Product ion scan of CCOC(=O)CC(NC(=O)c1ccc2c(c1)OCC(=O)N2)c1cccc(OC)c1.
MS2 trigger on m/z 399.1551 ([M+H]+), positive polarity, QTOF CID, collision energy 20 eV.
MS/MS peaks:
135.081 2 "C9H11O+"
137.061 3
150.055 2 "C8H8NO2+"
161.060 11 "C10H9O2+"
165.092 100 "C10H13O2+"
176.035 35 "C9H6NO3+"
193.061 78 "C9H9N2O3+"
207.102 14 "C12H15O3+"
311.103 17 "C17H15N2O4+"
353.113 11 "C19H17N2O5+"
399.155 4 "C21H23N2O6+"
CCS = 202.7
